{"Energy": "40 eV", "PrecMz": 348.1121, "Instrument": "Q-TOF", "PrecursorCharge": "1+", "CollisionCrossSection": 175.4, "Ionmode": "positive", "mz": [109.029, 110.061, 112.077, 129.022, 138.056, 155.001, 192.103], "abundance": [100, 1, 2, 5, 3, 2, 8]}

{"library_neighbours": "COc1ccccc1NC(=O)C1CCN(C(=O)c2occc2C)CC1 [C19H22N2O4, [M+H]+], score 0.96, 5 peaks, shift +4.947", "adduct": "[M+H]+", "formula": "C17H18ClN3O3", "fragments": "192.103 C11H14NO2+, 129.022 C5H6ClN2+, 109.029 C6H5O2+", "rdbe": "10", "smiles": "Cc1ccc(C(=O)N2CCC(C(=O)Nc3ccc(Cl)cn3)CC2)o1"}
